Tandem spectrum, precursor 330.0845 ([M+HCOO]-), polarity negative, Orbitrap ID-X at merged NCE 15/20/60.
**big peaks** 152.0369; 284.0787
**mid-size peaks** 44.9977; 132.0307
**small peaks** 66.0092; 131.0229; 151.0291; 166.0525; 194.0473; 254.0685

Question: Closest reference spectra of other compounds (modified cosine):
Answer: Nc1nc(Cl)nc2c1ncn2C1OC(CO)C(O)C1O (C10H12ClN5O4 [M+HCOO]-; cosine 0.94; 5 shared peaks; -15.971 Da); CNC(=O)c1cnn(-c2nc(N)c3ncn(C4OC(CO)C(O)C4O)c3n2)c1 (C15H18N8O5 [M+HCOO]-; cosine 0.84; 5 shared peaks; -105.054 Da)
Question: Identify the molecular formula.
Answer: C10H12FN5O4
Question: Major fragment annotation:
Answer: 284.0787 C10H11FN5O4-
Question: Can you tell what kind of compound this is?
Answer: Nucleosides, nucleotides, and analogues > Purine nucleosides
Question: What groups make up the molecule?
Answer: alcohol; imidazole; pyrimidine; aryl fluoride
Question: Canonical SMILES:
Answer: Nc1nc(F)nc2c1ncn2C1OC(CO)C(O)C1O
Question: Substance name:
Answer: Fludarabine
